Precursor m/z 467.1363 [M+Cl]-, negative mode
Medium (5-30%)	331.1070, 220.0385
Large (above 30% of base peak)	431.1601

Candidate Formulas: C20H24F4N2O4 (-0.7 ppm), C16H31F2N2O5PS (+2.2 ppm), C17H24F3N6O2P (+4.3 ppm); 98 CHNOPSFCl formulas within 5 ppm
Formula: C20H24F4N2O4
Fragments: 431.1601 C20H23F4N2O4-
Groups: amide, ketone, carbamate, benzene ring, piperidine, trifluoromethyl, aryl fluoride
Smiles: CC(C)(C)OC(=O)N1CCC(C(=O)NCC(=O)c2ccc(F)c(C(F)(F)F)c2)CC1
Instrument: Orbitrap ID-X
Collision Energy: 30% (normalized)
